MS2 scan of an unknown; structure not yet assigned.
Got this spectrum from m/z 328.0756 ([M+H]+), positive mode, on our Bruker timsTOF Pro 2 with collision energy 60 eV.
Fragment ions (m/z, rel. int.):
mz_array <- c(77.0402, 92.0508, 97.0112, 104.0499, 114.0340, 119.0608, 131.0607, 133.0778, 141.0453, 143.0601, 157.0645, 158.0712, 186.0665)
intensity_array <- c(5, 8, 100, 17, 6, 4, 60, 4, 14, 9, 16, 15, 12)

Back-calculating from [M+H]+, 328.0756 - 1.0073 yields a neutral mass of 327.0683 Da.
10 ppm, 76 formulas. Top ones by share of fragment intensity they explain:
C9H13N9OS2 -0.4 ppm, 100%
C16H13N3O3S +1.7 ppm, 100%
C13H14FN3O4S -1.8 ppm, 100%
C14H15F2N3S2 +2.4 ppm, 100%
C11H8F3N7O2 -2.5 ppm, 100%
Same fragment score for C16H13N3O3S and C9H13N9OS2; reported formula C16H13N3O3S (error +1.7 ppm, RDBE 12).
Assign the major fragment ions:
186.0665 C10H8N3O+, loss of C6H6O2S
158.0712 C9H8N3+, loss of C7H6O3S
141.0453 C9H5N2+, loss of C7H9NO3S
104.0499 C7H6N+, loss of C9H8N2O3S
97.0112 C5H5S+, loss of C11H9N3O3
These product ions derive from c1(NC(=O)Cc2cccs2)ccccc1-n1ccc(C(=O)O)n1, molecular formula C16H13N3O3S.
